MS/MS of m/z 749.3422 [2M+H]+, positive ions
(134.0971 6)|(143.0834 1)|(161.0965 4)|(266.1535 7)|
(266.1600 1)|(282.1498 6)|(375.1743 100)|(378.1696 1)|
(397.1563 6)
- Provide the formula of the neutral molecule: C20H26N2O3S
- Identify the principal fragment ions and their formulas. 161.0965 C11H13O+; 134.0971 C9H12N+
- Molecular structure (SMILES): c1cc(CNC(=O)c2ccccc2CC(C)C)ccc1S(=O)(=O)N(C)C
- Best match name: N-{[4-(dimethylsulfamoyl)phenyl]methyl}-2-(2-methylpropyl)benzamide
- MS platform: Bruker timsTOF Pro 2
- Energy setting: stepped 20/40/60 eV
- CCS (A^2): 265.0
